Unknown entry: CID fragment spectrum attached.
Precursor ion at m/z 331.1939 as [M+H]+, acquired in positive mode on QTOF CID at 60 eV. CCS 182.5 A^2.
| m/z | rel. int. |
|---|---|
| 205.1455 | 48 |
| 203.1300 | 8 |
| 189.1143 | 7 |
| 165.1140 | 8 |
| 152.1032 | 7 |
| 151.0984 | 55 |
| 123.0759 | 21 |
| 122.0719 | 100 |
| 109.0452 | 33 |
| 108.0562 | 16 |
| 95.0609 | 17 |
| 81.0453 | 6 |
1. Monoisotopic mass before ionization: 330.1856
2. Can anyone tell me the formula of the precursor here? C18H24FN4O+
3. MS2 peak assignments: 165.1140 C8H13N4+; 109.0452 C7H6F+; 108.0562 C5H6N3+
4. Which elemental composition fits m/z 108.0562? C5H6N3+
5. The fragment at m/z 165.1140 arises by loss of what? C10H11FO
6. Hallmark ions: 109.0452 = fluorobenzyl
7. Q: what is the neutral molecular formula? C18H23FN4O
8. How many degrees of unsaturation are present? 9
9. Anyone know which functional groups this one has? alcohol, aniline nitrogen, benzene ring, piperidine, pyrimidine, aryl fluoride
10. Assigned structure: c1c(F)cccc1CC1(O)CCN(c2ccnc(N(C)C)n2)CC1
